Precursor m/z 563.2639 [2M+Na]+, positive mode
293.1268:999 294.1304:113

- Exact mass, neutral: 270.1368
- Neutral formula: C16H18N2O2
- MS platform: Bruker timsTOF Pro 2
- Which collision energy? stepped 20/40/60 eV
- CCS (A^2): 232.9
